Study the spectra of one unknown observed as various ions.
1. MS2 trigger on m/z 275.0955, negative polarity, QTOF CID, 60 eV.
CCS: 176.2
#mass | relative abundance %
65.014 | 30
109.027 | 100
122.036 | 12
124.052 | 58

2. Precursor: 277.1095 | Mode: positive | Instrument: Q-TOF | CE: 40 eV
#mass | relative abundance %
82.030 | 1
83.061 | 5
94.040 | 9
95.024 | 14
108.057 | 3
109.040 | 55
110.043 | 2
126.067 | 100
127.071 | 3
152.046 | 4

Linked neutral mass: 276.1028 from 275.0955 as [M-H]-, 276.1022 from 277.1095 as [M+H]+
{"formula": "C13H13FN4O2", "fragments": "from the [M+H]+ precursor, 152.046 C6H6N3O2+; 95.024 C4H3N2O+; 94.040 C4H4N3+; 83.061 C4H7N2+", "smiles": "COc1nccc(NC(=O)NCc2cccc(F)c2)n1", "name": "1-[(3-fluorophenyl)methyl]-3-(2-methoxypyrimidin-4-yl)urea"}
